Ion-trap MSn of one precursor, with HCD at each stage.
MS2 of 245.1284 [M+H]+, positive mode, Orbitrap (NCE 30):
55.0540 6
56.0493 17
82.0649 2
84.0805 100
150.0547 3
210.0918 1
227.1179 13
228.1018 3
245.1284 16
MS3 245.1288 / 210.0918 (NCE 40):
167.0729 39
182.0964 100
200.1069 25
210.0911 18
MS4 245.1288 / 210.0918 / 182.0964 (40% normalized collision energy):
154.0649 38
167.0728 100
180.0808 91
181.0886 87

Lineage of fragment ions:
C14H17N2O2+, minus H5NO gives C14H12NO+, minus CO gives C13H12N+
Question: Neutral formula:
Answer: C14H16N2O2
Question: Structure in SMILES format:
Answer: O=C(O)c1ccc2[nH]cc(C3CCNCC3)c2c1
